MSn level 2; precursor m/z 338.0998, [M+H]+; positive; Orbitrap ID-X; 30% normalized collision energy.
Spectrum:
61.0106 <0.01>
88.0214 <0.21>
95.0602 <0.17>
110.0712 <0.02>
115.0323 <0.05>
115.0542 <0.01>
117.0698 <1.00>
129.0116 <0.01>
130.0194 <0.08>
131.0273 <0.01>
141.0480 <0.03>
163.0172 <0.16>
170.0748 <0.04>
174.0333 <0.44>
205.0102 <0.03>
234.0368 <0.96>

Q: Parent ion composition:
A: C15H20N3O2S2+
Q: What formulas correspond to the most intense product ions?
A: 234.0368 C7H12N3O2S2+; 174.0333 C5H8N3O2S+; 170.0748 C7H12N3S+; 117.0698 C9H9+; 88.0214 C3H6NS+
Q: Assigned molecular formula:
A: C15H19N3O2S2
Q: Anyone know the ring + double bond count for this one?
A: 8
Q: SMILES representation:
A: c1cccc(C2CCN(S(=O)(=O)c3cn(C)cn3)CCS2)c1
